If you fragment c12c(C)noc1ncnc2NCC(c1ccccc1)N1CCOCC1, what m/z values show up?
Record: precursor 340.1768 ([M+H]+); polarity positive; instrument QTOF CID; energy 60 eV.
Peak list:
77.0390:14[C6H5+] 79.0297:18 82.0294:18 91.0549:33[C7H7+] 103.0548:47[C8H7+] 104.0627:36[C8H8+] 107.0247:86 115.0549:100[C9H7+] 118.0660:25[C8H8N+] 128.0509:71[C9H6N+] 130.0659:14[C9H8N+] 140.0506:15 142.0659:25[C10H8N+] 145.0769:9[C9H9N2+] 154.0659:10 168.0695:36
CCS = 180.6
